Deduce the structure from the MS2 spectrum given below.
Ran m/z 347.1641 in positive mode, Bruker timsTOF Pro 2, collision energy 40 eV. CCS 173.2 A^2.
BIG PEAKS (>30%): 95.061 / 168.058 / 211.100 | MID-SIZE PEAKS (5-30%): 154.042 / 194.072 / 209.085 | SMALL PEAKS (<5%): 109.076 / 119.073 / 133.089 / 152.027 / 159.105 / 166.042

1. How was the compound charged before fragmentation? [M+H]+
2. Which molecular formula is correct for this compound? C18H23ClN4O
3. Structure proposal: CC1CN(c2cccc(Cl)c2)CCN1C(=O)CCc1cnn(C)c1
